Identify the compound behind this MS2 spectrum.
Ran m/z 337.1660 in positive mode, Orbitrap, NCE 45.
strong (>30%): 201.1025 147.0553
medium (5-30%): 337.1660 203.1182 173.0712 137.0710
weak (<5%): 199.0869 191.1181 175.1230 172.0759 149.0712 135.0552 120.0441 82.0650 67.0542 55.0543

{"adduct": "[M+H]+", "formula": "C19H20N4O2", "smiles": "c1ccc2oc(N3CCC(COc4ccc(C5CC5)nn4)C3)nc2c1"}
